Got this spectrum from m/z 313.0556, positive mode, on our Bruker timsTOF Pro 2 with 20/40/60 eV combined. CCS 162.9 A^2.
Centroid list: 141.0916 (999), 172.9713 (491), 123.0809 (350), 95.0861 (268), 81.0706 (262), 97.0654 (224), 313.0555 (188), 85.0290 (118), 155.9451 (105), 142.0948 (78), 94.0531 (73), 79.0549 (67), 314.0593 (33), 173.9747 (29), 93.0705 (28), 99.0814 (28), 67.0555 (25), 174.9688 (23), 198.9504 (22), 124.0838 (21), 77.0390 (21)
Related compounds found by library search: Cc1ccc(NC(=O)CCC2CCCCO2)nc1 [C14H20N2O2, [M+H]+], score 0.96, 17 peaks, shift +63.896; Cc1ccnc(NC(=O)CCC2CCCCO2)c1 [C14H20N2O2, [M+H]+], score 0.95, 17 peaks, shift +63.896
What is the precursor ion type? [M+H]+
Q: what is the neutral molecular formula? C13H17BrN2O2
Functional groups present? amide; pyridine; aryl bromide
Please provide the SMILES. O=C(CCC1CCCCO1)Nc1ccc(Br)cn1
